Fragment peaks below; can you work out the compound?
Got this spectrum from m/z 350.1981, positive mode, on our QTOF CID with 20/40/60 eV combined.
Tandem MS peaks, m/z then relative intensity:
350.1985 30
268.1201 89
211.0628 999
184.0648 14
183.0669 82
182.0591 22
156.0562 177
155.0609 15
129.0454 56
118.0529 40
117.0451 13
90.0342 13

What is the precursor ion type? [M+H]+. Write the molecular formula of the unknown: C20H23N5O. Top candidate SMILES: N#Cc1cnn(-c2ccc(C(=O)N(C3CCCCC3)C3CC3)cc2)c1N.
